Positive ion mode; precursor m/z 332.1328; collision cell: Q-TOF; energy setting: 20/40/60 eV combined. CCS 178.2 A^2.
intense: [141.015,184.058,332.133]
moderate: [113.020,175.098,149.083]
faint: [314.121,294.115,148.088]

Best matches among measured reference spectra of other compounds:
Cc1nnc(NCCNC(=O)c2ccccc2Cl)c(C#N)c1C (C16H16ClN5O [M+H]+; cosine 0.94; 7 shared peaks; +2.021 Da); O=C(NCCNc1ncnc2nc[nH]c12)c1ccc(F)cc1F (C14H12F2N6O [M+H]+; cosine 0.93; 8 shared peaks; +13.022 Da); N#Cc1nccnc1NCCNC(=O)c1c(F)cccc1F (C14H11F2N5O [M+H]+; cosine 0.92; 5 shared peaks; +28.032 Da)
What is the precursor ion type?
[M+H]+
Proposed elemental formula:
C16H15F2N5O
Precursor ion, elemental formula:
C16H16F2N5O+
SMILES:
Cc1nnc(NCCNC(=O)c2ccc(F)cc2F)c(C#N)c1C
